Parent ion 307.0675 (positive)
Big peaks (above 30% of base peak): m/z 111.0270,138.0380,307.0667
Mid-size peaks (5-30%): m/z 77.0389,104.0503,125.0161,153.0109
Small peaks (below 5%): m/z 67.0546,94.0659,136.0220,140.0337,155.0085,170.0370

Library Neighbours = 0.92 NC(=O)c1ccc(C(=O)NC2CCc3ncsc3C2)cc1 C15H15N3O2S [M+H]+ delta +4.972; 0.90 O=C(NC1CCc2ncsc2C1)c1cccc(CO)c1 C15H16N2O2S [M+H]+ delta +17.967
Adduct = [M+H]+
Formula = C15H15ClN2OS
Fragments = 138.0380 C7H8NS+; 111.0270 C6H7S+; 77.0389 C6H5+
Diagnostic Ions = 77.0389 = phenyl
Smiles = Cc1cc(Cl)cc(C(=O)NC2CCc3ncsc3C2)c1
Instrument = Bruker timsTOF Pro 2
Collision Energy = stepped 20/40/60 eV
Ccs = 177.6
